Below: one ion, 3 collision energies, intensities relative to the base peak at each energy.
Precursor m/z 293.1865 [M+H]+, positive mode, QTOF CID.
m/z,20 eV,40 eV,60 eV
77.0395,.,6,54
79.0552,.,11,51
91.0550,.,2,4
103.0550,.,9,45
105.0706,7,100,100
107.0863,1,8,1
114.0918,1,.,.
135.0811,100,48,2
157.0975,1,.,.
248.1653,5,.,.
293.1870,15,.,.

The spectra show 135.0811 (C9H11O+) as the strongest signal at low energy, with 105.0706 (C8H9+) taking its place at high energy.
formula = C16H24N2O3
smiles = COCC1(C(N)=O)CCCN1Cc1cc(C)ccc1OC
